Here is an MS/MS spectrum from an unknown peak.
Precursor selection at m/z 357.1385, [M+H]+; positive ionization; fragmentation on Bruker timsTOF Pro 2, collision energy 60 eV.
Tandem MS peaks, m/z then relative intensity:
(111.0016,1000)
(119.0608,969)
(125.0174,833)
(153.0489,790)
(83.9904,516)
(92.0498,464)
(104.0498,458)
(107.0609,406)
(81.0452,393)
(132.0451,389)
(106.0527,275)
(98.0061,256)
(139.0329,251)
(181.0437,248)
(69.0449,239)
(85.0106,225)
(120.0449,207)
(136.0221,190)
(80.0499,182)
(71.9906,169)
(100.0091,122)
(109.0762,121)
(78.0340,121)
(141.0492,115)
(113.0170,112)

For [M+H]+ the neutral molecule weighs 357.1385 - 1.0073 = 356.1312.
84 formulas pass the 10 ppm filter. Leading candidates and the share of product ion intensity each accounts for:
C18H20N4O2S +1.5 ppm, 100%
C15H21FN4O3S -1.7 ppm, 100%
C16H25N2O3PS -3.2 ppm, 100%
C13H21ClN8S +3.9 ppm, 100%
Coverage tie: C18H20N4O2S and C13H21ClN8S. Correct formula C18H20N4O2S, mass error +1.5 ppm, RDBE 11.
What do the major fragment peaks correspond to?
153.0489 C7H9N2S+, loss of C11H12N2O2
125.0174 C5H5N2S+, loss of C13H16N2O2
119.0608 C7H7N2+, loss of C11H14N2O2S
111.0016 C4H3N2S+, loss of C14H18N2O2
107.0609 C6H7N2+, loss of C12H14N2O2S
104.0498 C7H6N+, loss of C11H15N3O2S
92.0498 C6H6N+, loss of C12H15N3O2S
83.9904 C3H2NS+, loss of C15H19N3O2
81.0452 C4H5N2+, loss of C14H16N2O2S
Taken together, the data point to O=C(CSc1nccn1C1CC1)Nc1cccc(C(=O)NC2CC2)c1 (C18H20N4O2S).
